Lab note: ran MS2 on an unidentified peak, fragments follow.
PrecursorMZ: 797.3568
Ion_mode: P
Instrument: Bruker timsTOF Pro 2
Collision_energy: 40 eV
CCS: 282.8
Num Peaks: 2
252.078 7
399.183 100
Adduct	[2M+H]+
Neutral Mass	398.1743
Precursor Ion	C48H45N8O4+
Fragments	399.183 C24H23N4O2+, 252.078 C14H10N3O2+
Formula	C24H22N4O2
Rdbe	16
Groups	amide, benzene ring, pyridine, imidazole
Smiles	c1ccc(-c2cnc3[nH]c(=O)n(C)c3c2)cc1C(=O)NCC1CC1c1ccccc1
Name	3-{1-methyl-2-oxo-1H,2H,3H-imidazo[4,5-b]pyridin-6-yl}-N-[(2-phenylcyclopropyl)methyl]benzamide
